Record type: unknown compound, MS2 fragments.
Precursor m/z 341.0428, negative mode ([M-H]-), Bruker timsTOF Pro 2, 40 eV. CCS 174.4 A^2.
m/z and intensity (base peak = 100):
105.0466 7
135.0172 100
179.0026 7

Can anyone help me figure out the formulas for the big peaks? 179.0026 C8H4ClN2O-; 135.0172 C4H2F3N2-. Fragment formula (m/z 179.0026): C8H4ClN2O-. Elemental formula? C14H10ClF3N4O. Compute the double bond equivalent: 10. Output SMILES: CC(c1nnc(-c2cccc(Cl)c2)o1)n1ccc(C(F)(F)F)n1.
